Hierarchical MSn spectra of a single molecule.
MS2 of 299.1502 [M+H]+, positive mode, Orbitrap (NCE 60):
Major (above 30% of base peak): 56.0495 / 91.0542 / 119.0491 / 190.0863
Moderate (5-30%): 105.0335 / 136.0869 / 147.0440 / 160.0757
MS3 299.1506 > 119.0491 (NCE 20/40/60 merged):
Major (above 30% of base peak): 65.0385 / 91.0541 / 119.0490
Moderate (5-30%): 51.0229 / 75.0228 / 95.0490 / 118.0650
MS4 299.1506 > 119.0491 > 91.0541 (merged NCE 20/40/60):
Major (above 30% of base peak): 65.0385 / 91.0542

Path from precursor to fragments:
C16H19N4O2+ -(C8H12N4O)-> C8H7O+ -(CO)-> C7H7+
1. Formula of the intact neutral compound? C16H18N4O2
2. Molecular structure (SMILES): Cc1cnc(NCCN2Cc3ccccc3OCC2=O)nc1
